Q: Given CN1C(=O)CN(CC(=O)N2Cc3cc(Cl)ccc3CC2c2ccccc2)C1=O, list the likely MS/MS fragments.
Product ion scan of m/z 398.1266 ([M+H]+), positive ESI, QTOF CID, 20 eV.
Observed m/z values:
227.0625[1.00] "C15H12Cl+"
398.1270[0.18] "C21H21ClN3O3+"
127.0506[0.15] "C5H7N2O2+"
155.0453[0.13] "C6H7N2O3+"
192.0934[0.05] "C15H12+"
172.0720[0.04] "C6H10N3O3+"
149.0158[0.02] "C9H6Cl+"
Ion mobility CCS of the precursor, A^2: 192.6
